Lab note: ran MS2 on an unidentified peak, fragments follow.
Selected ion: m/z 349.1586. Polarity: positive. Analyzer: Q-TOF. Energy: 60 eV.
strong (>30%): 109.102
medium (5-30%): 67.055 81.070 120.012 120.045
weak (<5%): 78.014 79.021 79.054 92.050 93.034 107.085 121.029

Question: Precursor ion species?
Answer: [M+H]+
Question: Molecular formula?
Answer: C18H24N2O3S
Question: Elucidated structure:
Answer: CC1(C(=O)Nc2ccc(C(=O)N=S(C)(C)=O)cc2)CC2CCC1C2
